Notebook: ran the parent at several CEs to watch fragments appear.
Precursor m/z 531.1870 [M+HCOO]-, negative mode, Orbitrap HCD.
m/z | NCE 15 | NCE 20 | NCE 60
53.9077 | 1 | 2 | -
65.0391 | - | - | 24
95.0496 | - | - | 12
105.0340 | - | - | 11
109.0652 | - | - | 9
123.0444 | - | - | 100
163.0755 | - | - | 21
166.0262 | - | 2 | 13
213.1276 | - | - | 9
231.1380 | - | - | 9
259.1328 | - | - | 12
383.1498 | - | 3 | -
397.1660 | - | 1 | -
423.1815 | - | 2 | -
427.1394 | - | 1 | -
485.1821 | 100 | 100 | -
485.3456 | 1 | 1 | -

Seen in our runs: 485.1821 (C26H29O9-) tops the low-energy scan, 123.0444 (C7H7O2-) tops the high-energy scan.
Q: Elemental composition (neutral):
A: C26H30O9
Q: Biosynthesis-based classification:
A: Terpenoids; Triterpenoids; Limonoids
Q: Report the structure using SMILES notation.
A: CC1(C)OC2CC(=O)OCC23C1C(=O)C(O)C1(C)C3CCC2(C)C(c3ccoc3)OC(=O)C3OC321
Q: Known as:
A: Rutaevin
